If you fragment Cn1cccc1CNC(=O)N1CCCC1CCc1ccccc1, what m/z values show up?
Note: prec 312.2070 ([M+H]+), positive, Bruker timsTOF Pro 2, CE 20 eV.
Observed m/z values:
mz: 94.0660 i: 17 ion: C6H8N+, mz: 98.0610 i: 16 ion: C5H8NO+, mz: 202.1234 i: 100 ion: C13H16NO+, mz: 231.1497 i: 5 ion: C14H19N2O+
